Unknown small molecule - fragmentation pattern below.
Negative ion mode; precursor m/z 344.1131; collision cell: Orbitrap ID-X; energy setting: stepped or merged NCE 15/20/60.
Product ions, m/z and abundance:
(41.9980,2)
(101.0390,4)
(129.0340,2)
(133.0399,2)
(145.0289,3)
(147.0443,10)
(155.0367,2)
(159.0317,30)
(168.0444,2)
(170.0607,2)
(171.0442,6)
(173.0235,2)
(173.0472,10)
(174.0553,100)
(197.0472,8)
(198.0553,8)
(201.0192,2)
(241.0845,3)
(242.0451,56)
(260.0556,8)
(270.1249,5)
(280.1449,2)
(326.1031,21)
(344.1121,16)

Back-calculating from [M-H]-, 344.1131 + 1.0073 yields a neutral mass of 345.1204 Da.
A 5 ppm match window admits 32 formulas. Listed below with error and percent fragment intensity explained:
C11H16FN7O5 +2.0 ppm, 90%
C18H19NO6 -2.5 ppm, 98%
C11H19N7O4S -4.5 ppm, 99%
Fragment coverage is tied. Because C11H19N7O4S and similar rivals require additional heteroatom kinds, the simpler C18H19NO6 is chosen (-2.5 ppm; RDBE 10).
Taking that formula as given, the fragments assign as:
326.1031 C18H16NO5-, loss of water (H2O)
242.0451 C13H8NO4-, loss of C5H10O2
174.0553 C10H8NO2-, loss of C8H10O4
159.0317 C9H5NO2-, loss of C9H13O4
147.0443 C9H7O2-, loss of C9H11NO4
Which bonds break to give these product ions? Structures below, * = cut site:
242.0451 *C(=O)C1=C(C)NC2(O)c3ccccc3C(=O)C12O
Note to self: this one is CC1=C(C(=O)OCC2CCCO2)C2(O)C(=O)c3ccccc3C2(O)N1, C18H19NO6.
The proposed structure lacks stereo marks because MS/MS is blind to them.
